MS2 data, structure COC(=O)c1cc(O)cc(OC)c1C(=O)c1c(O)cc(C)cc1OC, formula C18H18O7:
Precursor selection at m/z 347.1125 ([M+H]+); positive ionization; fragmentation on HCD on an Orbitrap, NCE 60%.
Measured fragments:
(79.054,0.06) C6H7+,(95.049,0.06) C6H7O+,(121.029,0.08) C7H5O2+,(122.036,0.09) C7H6O2+,(136.016,0.33) C7H4O3+,(138.031,0.25) C7H6O3+,(149.024,0.08) C8H5O3+,(150.031,0.13) C8H6O3+,(151.039,0.13) C8H7O3+,(165.055,0.30) C9H9O3+,(166.027,0.34) C8H6O4+,(168.042,0.07) C8H8O4+,(179.034,0.28) C9H7O4+,(181.050,0.26) C9H9O4+,(184.037,0.08),(209.045,1.00) C10H9O5+
